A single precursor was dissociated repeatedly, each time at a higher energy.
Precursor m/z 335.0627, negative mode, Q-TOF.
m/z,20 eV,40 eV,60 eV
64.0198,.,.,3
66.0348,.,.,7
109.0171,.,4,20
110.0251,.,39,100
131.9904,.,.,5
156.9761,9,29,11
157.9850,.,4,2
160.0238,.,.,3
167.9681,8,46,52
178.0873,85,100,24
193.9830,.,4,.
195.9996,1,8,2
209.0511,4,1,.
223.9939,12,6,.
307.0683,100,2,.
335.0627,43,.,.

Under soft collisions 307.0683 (C15H16ClN2OS-) leads; under hard collisions 110.0251 (C5H4NO2-) leads.
ADDUCT: [M-H]-
FRAGMENTS: 307.0683 C15H16ClN2OS-; 223.9939 C10H7ClNOS-; 178.0873 C10H12NO2-; 167.9681 C7H3ClNS-; 110.0251 C5H4NO2-
FORMULA: C16H17ClN2O2S
SMILES: c1cc(Cl)cc2c1SC1(C(=O)NC3CCCC3)CCC(=O)N21
NAME: 11-chloro-N-cyclopentyl-3-oxo-7-thia-2-azatricyclo[6.4.0.0,2,6]dodeca-1(12),8,10-triene-6-carboxamide
